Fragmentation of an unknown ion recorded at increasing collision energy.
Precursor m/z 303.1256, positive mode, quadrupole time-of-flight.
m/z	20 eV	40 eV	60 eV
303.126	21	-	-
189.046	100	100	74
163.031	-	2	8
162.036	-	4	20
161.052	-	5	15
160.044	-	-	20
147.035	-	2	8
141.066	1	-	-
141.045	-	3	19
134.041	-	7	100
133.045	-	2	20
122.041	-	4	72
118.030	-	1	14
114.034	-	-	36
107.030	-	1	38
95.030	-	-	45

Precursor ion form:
[M+H]+
Fragment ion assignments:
189.046 C10H6FN2O+; 161.052 C9H6FN2+; 160.044 C9H5FN2+; 141.045 C9H5N2+; 95.030 C6H4F+
Molecular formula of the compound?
C15H15FN4O2
Suggested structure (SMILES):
CC1(C(N)=O)CN(C(=O)c2cnn(-c3ccccc3F)c2)C1
